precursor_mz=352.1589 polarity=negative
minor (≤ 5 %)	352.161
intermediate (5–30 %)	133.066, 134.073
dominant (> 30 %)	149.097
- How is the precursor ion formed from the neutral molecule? [M-H]-
- Formulas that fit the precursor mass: C18H27NO4S (+0.3 ppm), C11H27N7O2S2 (-1.7 ppm), C19H20FN5O (+2.8 ppm), C15H25F2NO6 (+3.3 ppm); 44 CHNOPSFCl formulas within 10 ppm
- Molecular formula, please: C18H27NO4S
- Peak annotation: 149.097 C10H13O-; 134.073 C9H10O-; 133.066 C9H9O-
- Can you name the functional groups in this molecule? amide; sulfone; benzene ring
- Can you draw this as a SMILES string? CC(C)(C)c1cccc(OCCNC(=O)C2CCS(=O)(=O)CC2)c1
- Instrument: Bruker timsTOF Pro 2
- Collision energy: stepped 20/40/60 eV
- Collision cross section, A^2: 188.6
